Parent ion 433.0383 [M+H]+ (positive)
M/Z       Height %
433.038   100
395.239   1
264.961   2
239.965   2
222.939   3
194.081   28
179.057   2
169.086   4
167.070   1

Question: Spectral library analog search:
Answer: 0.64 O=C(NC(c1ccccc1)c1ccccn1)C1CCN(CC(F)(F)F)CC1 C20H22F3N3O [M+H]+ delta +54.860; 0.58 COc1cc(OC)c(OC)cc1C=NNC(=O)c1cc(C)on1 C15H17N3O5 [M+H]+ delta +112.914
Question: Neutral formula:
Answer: C19H17BrN2O5
Question: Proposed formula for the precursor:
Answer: C19H18BrN2O5+
Question: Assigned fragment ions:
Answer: 194.081 C10H12NO3+; 169.086 C9H13O3+
Question: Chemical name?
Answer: 5-bromo-N'-[(E)-(2,4,6-trimethoxyphenyl)methylidene]-1-benzofuran-2-carbohydrazide
Question: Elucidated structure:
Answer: C(=O)(NN=Cc1c(OC)cc(OC)cc1OC)c1cc2cc(Br)ccc2o1
Question: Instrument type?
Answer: Orbitrap ID-X
Question: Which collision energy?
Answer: NCE 20%
